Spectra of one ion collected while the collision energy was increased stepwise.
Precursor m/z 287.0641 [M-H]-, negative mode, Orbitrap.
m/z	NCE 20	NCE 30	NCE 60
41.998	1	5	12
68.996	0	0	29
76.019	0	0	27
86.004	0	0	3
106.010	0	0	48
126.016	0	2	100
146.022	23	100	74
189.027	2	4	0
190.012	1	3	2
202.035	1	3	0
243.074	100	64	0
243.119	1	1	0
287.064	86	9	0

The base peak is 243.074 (C11H10F3N2O-) when the collision energy is low and 126.016 (C6H2F2N-) when it is high.
- Dominant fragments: 243.074 C11H10F3N2O-, 146.022 C6H3F3N-, 126.016 C6H2F2N-, 106.010 C6HFN-, 76.019 C5H2N-, 68.996 CF3-, 41.998 CNO-
- Molecular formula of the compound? C12H11F3N2O3
- Annotated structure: FC(F)(F)c1ccc(C(=O)N2CCC(C(=O)O)C2)nc1
